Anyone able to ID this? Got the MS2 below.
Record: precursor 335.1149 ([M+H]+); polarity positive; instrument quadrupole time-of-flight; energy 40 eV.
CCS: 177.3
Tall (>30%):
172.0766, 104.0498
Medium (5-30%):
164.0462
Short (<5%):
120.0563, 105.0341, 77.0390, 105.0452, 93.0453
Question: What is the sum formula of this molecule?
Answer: C18H14N4O3
Question: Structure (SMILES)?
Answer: Cc1oc(-c2ccccc2)nc1Cn1c(-c2cccnc2)noc1=O
Question: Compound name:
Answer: 4-[(5-methyl-2-phenyl-1,3-oxazol-4-yl)methyl]-3-(pyridin-3-yl)-4,5-dihydro-1,2,4-oxadiazol-5-one
